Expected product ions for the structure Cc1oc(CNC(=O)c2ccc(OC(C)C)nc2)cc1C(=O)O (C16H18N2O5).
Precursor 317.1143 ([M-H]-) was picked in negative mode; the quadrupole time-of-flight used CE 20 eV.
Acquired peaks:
strong (>30%): 201.031 213.067 231.078 273.125 317.115
medium (5-30%): 179.083 244.086
CCS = 196.9
